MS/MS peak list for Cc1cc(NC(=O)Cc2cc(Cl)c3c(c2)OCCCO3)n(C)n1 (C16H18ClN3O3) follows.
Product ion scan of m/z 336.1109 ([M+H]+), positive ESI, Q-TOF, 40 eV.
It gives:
INTENSE (>30%):
112.0874 [C5H10N3+]
MODERATE (5-30%):
95.0607 [C5H7N2+]	97.0638	138.0669 [C6H8N3O+]	169.0061 [C8H6ClO2+]	197.0372 [C10H10ClO2+]
CCS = 182.1
